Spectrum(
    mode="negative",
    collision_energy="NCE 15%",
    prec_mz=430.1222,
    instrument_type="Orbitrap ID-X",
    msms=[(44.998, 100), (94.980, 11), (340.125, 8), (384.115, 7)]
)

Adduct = [M+HCOO]-
Candidate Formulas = C20H17F2N3O3 (+0.5 ppm), C12H21F2N5O5S (+2.2 ppm), C13H24ClN3O8 (-3.1 ppm), C15H26ClF2N3S2 (+4.0 ppm); 60 CHNOPSFCl formulas within 5 ppm
Formula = C20H17F2N3O3
Class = Quinolines and derivatives / Phenylquinolines
Smiles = O=C(O)c1cn(-c2ccc(F)cc2)c2cc(N3CCNCC3)c(F)cc2c1=O
Name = Sarafloxacin
